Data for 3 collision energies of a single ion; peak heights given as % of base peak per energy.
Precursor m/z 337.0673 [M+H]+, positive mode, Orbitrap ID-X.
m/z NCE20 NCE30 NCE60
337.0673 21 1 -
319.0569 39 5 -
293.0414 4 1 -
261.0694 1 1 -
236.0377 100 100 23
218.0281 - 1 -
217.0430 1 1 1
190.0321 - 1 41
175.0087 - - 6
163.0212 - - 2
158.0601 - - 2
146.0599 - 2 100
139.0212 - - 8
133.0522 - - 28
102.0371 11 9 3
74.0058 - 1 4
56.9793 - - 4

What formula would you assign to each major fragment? 319.0569 C15H15N2O2S2+, 190.0321 C10H8NOS+, 102.0371 C4H8NS+. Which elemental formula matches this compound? C15H16N2O3S2. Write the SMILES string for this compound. COc1ccc(-c2nc(C(=O)N3CC[S+]([O-])CC3)cs2)cc1.
